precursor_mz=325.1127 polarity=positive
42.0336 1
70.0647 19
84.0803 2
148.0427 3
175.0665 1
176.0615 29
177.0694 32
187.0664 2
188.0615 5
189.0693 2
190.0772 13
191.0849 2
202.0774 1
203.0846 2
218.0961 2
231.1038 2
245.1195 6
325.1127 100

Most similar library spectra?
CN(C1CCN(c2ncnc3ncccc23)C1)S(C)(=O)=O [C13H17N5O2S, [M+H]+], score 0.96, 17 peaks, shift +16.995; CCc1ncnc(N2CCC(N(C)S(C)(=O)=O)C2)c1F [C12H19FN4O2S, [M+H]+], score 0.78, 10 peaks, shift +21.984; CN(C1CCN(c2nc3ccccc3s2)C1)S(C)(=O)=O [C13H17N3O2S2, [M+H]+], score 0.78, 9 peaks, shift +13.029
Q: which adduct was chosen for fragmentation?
[M+H]+
Candidate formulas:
C14H17FN4O2S (-0.6 ppm), C12H19F2N2O4P (+1.2 ppm), C12H11F3N8 (-1.4 ppm), C10H20ClF3N2O4 (-2.9 ppm); 32 CHNOPSFCl formulas within 5 ppm
What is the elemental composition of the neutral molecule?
C14H17FN4O2S
In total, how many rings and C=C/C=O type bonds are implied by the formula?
8
Functional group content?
sulfonamide; benzene ring; pyrrolidine; pyrimidine; aryl fluoride
Tentative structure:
CN(C1CCN(c2ncnc3ccc(F)cc23)C1)S(C)(=O)=O
What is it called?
N-[1-(6-fluoroquinazolin-4-yl)pyrrolidin-3-yl]-N-methylmethanesulfonamide
Which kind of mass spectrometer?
Orbitrap ID-X
Collision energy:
merged NCE 20/45/60
